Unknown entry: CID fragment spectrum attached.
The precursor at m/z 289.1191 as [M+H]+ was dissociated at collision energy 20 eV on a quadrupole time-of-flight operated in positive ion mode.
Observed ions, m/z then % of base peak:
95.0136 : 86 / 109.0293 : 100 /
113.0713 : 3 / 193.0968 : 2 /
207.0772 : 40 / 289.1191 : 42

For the [M+H]+ case the neutral comes to 289.1191 - 1.0073 = 288.1118 Da.
formula_candidates=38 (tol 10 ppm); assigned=C15H16N2O4; error=+2.8 ppm; rdbe=9
Which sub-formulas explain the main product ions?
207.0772 C10H11N2O3+, loss of C5H6O
109.0293 C6H5O2+, loss of C9H12N2O2
95.0136 C5H3O2+, loss of C10H14N2O2
Cleaved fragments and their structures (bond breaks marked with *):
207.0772 *C(=O)N1CCN(C(=O)c2ccoc2)CC1
109.0293 *C(=O)c1ccc(C)o1
95.0136 *C(=O)c1ccoc1
Structure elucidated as Cc1ccc(C(=O)N2CCN(C(=O)c3ccoc3)CC2)o1; its formula is C15H16N2O4.
